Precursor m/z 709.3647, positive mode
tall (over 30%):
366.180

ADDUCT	[2M+Na]+
FORMULA	C19H25N3O3
FRAGMENTS	366.180 C19H25N3NaO3+
RDBE	9
INSTRUMENT	Bruker timsTOF Pro 2
COLLISION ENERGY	40 eV
CCS	266.5
